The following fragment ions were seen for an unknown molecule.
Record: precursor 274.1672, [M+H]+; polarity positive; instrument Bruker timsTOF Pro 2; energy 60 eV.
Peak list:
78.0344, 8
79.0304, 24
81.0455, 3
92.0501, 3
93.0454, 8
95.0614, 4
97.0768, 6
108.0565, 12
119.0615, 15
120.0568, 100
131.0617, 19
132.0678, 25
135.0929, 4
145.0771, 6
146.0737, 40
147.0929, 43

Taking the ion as [M+H]+, the neutral mass is 274.1672 - 1.0073 = 273.1599 Da.
Mass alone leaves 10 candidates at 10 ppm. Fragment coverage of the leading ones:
C11H20FN5O2 -0.7 ppm, 43%
C12H24N3O2P -2.5 ppm, 35%
C14H19N5O +3.5 ppm, 92%
The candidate C14H19N5O wins on explained fragment intensity; error +3.5 ppm, RDBE 8.
Sub-formulas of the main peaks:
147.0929 C9H11N2+, loss of C5H9N3O
146.0737 C8H8N3+, loss of C6H12N2O
132.0678 C8H8N2+, loss of C6H12N3O
131.0617 C8H7N2+, loss of C6H13N3O
120.0568 C6H6N3+, loss of C8H14N2O
119.0615 C7H7N2+, loss of C7H13N3O
79.0304 C4H3N2+, loss of C10H17N3O
Give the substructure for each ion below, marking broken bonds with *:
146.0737 *C1CC(*)N(c2ncccn2)C1
119.0615 *CC(*)c1nc(C)c(C)[nH]1
79.0304 *c1ncccn1
The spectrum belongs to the C14H19N5O compound COC1CC(c2nc(C)c(C)[nH]2)N(c2ncccn2)C1.
